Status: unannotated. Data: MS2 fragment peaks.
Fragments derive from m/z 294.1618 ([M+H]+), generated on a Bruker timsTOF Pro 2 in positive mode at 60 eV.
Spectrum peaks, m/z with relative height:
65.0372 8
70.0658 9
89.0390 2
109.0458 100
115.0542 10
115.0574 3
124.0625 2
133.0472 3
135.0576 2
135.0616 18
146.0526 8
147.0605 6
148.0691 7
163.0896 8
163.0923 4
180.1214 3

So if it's [M+H]+, the molecule itself is 294.1618 - 1.0073 = 293.1545 Da.
Of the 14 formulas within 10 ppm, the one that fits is C15H20FN3O2 (+1.9 ppm, RDBE 7).
Fragment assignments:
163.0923 C11H12F+, loss of C4H9N3O2
148.0691 C10H9F+, loss of C5H12N3O2
147.0605 C10H8F+, loss of C5H13N3O2
146.0526 C10H7F+, loss of C5H14N3O2
135.0616 C9H8F+, loss of C6H13N3O2
115.0542 C9H7+, loss of C6H14FN3O2
109.0458 C7H6F+, loss of C8H15N3O2; fluorobenzyl
70.0658 C4H8N+, loss of C11H13FN2O2; pyrrolinium (proline/pyrrolidine immonium)
65.0372 C5H5+, loss of C10H16FN3O2
Name: 1-(2-{2-[(3-fluorophenyl)methyl]pyrrolidin-1-yl}-2-oxoethyl)-3-methylurea; Formula: C15H20FN3O2; SMILES: CNC(=O)NCC(=O)N1CCCC1Cc1cccc(F)c1
